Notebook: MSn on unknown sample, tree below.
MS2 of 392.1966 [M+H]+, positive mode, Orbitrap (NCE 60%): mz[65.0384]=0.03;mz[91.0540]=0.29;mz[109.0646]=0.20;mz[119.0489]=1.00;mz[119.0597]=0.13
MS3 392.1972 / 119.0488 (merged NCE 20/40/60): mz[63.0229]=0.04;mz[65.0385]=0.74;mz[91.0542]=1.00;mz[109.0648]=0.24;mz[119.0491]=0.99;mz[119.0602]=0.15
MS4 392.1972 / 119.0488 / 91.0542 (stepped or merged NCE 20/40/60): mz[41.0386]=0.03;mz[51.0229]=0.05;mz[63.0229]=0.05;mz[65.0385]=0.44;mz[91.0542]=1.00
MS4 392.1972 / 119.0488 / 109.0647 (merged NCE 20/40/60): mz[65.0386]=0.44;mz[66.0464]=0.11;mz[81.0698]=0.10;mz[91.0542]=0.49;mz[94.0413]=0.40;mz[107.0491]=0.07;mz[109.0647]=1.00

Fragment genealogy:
C23H26N3O3+, minus C15H19N3O2 gives C8H7O+, minus CO gives C7H7+
Elemental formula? C23H25N3O3. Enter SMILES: Cc1ccc(C(=O)N2CCC(NC(=O)Cc3ccc4c(c3)NC(=O)C4)CC2)cc1.
